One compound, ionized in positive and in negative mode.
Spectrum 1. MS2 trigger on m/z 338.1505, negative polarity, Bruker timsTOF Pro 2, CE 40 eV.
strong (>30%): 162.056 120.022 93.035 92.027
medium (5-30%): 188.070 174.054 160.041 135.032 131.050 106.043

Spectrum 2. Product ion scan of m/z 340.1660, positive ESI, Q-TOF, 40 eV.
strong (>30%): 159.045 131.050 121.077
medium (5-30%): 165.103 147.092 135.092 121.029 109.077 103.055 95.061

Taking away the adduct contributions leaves 339.1578 from 338.1505 as [M-H]-; 339.1587 from 340.1660 as [M+H]+.
formula: C19H21N3O3
fragments: from the [M+H]+ precursor, 165.103 C9H13N2O+, 159.045 C10H7O2+, 131.050 C9H7O+, 121.077 C7H9N2+, 121.029 C7H5O2+
smiles: C#CCOc1ccc(C(=O)NC2CCOC(c3ccnn3C)C2)cc1
